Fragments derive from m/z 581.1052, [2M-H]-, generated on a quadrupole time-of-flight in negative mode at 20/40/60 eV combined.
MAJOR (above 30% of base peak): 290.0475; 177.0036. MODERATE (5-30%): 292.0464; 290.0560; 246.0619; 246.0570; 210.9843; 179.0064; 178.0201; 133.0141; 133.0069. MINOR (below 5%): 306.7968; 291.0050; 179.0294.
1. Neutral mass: 291.0565
2. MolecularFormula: C14H13NO4S
3. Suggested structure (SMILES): O=C(O)C1COCCN1C(=O)c1csc2ccccc12
